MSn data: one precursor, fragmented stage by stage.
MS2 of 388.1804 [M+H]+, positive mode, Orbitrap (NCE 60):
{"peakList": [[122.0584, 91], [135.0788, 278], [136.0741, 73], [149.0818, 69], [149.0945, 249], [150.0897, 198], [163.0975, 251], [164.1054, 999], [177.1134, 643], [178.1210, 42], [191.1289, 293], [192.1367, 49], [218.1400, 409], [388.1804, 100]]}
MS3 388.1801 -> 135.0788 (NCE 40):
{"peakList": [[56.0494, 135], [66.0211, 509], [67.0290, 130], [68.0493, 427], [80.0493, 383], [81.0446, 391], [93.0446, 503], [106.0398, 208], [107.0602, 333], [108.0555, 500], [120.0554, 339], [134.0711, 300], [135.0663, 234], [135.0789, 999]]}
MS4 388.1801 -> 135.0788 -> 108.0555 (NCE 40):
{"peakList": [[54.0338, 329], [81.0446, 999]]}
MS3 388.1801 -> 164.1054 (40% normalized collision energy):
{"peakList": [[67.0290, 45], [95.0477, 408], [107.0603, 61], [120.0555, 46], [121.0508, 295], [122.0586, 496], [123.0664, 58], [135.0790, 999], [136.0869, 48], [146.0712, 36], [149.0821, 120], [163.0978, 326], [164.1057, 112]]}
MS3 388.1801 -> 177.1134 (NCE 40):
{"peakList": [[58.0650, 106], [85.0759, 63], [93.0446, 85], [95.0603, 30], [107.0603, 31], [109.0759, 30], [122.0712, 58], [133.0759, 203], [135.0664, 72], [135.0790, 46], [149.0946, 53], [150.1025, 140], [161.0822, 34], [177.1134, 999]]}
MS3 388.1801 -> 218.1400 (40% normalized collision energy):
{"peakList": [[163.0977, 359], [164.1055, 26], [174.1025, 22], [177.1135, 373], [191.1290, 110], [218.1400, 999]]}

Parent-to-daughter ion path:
C19H26N5O2S+ -(C12H17N2O2S)-> C7H9N3+ -(C2H3)-> C5H6N3+
C19H26N5O2S+ -(C11H14NO2S)-> C8H12N4+
C19H26N5O2S+ -(C10H13NO2S)-> C9H13N4+
C19H26N5O2S+ -(C8H10O2S)-> C11H16N5+
Suggest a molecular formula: C19H25N5O2S. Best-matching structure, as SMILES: c1(S(=O)(=O)N2CCN(C3=CC4=NC(C)CN4C=N3)CC2)ccc(C)c(C)c1. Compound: 1-(3,4-DIMETHYLBENZENESULFONYL)-4-{2-METHYL-2H,3H-IMIDAZO[1,2-C]PYRIMIDIN-7-YL}PIPERAZINE.
